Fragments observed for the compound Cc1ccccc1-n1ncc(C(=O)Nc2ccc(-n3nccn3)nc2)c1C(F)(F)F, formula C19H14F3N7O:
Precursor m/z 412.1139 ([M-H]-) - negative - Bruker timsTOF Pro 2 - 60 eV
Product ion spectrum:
{mz=68.997 height=12; mz=92.996 height=5; mz=106.067 height=19; mz=118.998 height=2; mz=154.054 height=11; mz=155.062 height=100; mz=158.041 height=30; mz=160.061 height=4; mz=165.045 height=4; mz=184.035 height=2; mz=185.052 height=4; mz=198.053 height=5; mz=225.065 height=7}
